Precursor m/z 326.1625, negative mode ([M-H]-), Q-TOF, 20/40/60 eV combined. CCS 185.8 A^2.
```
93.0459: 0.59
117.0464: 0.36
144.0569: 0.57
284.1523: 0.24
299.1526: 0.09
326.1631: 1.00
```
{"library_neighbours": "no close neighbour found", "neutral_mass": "327.1695", "candidate_formulas": "C17H21N5O2 (+0.8 ppm), C11H27Cl2N7 (-2.2 ppm), C15H26N3O3P (-4.3 ppm), C10H26FN7S2 (+6.9 ppm), C9H26ClN9S (-6.9 ppm); 29 CHNOPSFCl formulas within 10 ppm", "formula": "C17H21N5O2", "fragments": "299.1526 C16H19N4O2-, 284.1523 C15H18N5O-, 144.0569 C8H6N3-, 93.0459 C5H5N2-", "smiles": "CC(=O)N1CCC(NC(=O)c2cnn(-c3ccncc3)c2)CC1C", "name": "N-(1-acetyl-2-methylpiperidin-4-yl)-1-(pyridin-4-yl)-1H-pyrazole-4-carboxamide"}
